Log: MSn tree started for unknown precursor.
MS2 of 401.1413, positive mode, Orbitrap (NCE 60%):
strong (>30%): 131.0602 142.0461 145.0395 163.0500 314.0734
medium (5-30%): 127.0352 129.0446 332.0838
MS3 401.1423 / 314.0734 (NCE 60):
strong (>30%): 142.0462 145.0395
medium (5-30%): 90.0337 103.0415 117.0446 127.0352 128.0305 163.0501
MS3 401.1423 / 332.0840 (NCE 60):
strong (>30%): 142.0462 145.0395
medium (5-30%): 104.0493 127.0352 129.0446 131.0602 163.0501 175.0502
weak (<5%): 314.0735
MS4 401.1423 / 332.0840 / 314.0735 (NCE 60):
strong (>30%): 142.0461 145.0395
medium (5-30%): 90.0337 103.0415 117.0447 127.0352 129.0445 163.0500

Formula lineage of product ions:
C20H19F2N4O3+, minus C4H9NO gives C16H10F2N3O2+
Adduct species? [M+H]+. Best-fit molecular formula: C20H18F2N4O3. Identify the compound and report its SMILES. O=C(Cn1nc(C(=O)N2CCOCC2)c2ccccc21)Nc1ccc(F)cc1F. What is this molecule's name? N-(2,4-DIFLUOROPHENYL)-2-[3-(MORPHOLINE-4-CARBONYL)-1H-INDAZOL-1-YL]ACETAMIDE.
